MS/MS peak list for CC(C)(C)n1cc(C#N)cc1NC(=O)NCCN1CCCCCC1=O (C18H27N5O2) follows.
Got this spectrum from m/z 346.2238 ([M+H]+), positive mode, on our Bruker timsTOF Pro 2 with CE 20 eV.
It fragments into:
big peaks (30-100%): 140.108 [C8H14NO+], 157.134 [C8H17N2O+], 183.113 [C9H15N2O2+]. mid-size peaks (5-30%): 108.056 [C5H6N3+], 134.036 [C6H4N3O+], 164.119 [C9H14N3+], 190.099 [C10H12N3O+], 346.225 [C18H28N5O2+].
